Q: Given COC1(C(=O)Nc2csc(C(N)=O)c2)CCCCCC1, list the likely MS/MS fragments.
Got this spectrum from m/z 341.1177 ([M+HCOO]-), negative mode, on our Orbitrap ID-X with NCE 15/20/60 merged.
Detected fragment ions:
x:295.112; height:100
x:41.998; height:12
x:44.998; height:11
x:141.013; height:7
x:220.081; height:6
x:263.087; height:4
x:192.086; height:3
x:56.980; height:3
